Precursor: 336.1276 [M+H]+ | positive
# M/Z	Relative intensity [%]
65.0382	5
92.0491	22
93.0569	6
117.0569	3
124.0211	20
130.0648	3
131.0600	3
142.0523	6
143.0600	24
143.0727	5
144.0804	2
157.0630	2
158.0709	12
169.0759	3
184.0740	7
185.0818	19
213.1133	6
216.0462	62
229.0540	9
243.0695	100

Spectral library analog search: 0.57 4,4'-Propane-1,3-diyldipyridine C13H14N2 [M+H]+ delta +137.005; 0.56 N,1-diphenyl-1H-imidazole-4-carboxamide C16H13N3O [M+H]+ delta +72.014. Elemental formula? C18H17N5S. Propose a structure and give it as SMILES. CCn1c(SCc2cccnc2)nnc1-c1c[nH]c2ccccc12. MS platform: Orbitrap ID-X. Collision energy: 60% (normalized).
